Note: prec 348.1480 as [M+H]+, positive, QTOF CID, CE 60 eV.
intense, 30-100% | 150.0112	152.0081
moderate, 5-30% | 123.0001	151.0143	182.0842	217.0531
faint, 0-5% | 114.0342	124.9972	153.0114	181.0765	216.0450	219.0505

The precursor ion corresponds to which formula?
C18H23ClN3O2+
Formula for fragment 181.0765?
C12H9N2+
Top-ranked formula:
C18H22ClN3O2
Ring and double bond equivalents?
9
Functional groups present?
amide; methoxy; tertiary amine; nitrile; benzene ring; pyrrolidine; aryl chloride
Give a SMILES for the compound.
COC1CC(C(=O)N2CCCC2)N(Cc2ccc(Cl)cc2C#N)C1
Name:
5-chloro-2-{[(2S,4S)-4-methoxy-2-(pyrrolidine-1-carbonyl)pyrrolidin-1-yl]methyl}benzonitrile
